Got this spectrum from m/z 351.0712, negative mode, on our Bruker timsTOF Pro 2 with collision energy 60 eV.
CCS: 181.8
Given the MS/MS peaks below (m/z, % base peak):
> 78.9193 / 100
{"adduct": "[M-H]-", "formula": "C16H21BrN2O2", "smiles": "O=C(NCC1CCC2(CCCCC2)O1)c1cncc(Br)c1"}
